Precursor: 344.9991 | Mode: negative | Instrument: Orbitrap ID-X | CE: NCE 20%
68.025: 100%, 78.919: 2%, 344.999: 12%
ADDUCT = [M-H]-
FORMULA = C14H11BrN4O2
RDBE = 11
GROUPS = amide, benzene ring, furan, aryl bromide
SMILES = O=C(Nc1ccc(Cn2cncn2)cc1)c1ccc(Br)o1
